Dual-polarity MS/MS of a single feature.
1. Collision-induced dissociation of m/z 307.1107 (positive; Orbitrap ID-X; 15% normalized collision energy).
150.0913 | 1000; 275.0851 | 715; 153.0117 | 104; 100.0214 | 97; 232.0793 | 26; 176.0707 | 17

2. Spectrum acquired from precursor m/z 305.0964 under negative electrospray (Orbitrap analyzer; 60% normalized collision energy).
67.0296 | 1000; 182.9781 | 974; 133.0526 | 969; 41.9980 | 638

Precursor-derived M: 306.1034 from 307.1107 as [M+H]+, 306.1037 from 305.0964 as [M-H]-.
formula	C15H18N2O3S
fragments	from the [M-H]- precursor, 67.0296 C3H3N2-; 41.9980 CNO-
smiles	COc1cccc(C(CNC(=O)Nc2cccs2)OC)c1
